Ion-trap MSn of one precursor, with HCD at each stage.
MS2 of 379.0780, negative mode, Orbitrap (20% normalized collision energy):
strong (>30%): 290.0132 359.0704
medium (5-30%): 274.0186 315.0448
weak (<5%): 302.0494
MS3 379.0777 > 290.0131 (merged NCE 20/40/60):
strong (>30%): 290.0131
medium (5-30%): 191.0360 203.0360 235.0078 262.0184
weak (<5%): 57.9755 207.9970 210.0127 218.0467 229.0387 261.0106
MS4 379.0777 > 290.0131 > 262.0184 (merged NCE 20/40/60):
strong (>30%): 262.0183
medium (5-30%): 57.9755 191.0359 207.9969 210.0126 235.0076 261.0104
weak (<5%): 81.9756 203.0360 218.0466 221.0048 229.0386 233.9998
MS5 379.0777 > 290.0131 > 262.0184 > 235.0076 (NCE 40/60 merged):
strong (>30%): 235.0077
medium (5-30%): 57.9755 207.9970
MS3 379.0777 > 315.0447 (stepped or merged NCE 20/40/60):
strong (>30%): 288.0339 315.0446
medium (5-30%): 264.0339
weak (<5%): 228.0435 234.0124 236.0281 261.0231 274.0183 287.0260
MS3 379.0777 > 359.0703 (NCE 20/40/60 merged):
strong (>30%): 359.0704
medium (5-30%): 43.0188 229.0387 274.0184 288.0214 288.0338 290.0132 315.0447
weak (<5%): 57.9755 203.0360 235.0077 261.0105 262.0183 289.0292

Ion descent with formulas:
C18H12FN6OS- -(C2H5FO)-> C16H7N6S-
C18H12FN6OS- -(FH)-> C18H11N6OS-
1. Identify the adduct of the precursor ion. [M-H]-
2. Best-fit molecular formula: C18H13FN6OS
3. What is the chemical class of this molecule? Aminothiophenes
4. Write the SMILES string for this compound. N#Cc1ccc(-c2c(-c3ncn[nH]3)sc(N3CCOCC3)c2C#N)c(F)c1
